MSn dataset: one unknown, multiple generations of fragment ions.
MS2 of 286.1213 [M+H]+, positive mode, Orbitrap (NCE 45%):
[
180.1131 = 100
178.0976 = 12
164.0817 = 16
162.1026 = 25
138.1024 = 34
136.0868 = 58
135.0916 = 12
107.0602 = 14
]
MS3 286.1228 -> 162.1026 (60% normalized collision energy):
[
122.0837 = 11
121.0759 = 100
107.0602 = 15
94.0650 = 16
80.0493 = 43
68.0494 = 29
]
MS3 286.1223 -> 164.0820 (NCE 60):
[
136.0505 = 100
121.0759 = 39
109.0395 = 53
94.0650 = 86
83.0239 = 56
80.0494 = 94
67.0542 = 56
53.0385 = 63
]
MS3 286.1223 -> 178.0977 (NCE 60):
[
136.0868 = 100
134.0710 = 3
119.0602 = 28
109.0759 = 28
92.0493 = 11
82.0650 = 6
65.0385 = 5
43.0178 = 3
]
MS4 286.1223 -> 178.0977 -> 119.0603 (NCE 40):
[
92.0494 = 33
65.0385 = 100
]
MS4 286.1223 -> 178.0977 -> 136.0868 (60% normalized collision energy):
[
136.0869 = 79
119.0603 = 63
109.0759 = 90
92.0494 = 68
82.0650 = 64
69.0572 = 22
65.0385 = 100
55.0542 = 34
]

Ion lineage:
C12H20N3O3S+ -(C3H8O3S)-> C9H12N3+
C12H20N3O3S+ -(C4H10O2S)-> C8H10N3O+
C12H20N3O3S+ -(C3H8O2S)-> C9H12N3O+ -(C2H5NO)-> C7H7N2+
C12H20N3O3S+ -(C3H8O2S)-> C9H12N3O+ -(C2H2O)-> C7H10N3+
FORMULA	C12H19N3O3S
SMILES	CC(C)S(=O)(=O)CC(=O)Nc1c2c(nn1C)CCC2
